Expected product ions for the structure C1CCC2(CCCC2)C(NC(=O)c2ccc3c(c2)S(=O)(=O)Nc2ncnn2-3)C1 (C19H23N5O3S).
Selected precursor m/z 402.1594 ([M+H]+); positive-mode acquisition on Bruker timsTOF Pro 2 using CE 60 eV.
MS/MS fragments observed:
77.039=4 C6H5+
79.054=11 C6H7+
81.070=55 C6H9+
90.034=4 C6H4N+
95.086=52 C7H11+
105.045=15
110.007=8 C5H4NS+
120.056=4
130.041=59
132.056=32
138.001=5 C6H4NOS+
147.067=10
157.052=28 C8H5N4+
159.067=9 C8H7N4+
165.996=5 C7H4NO2S+
175.062=9
185.047=5 C9H5N4O+
249.008=100 C9H5N4O3S+
Collision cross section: 200.0
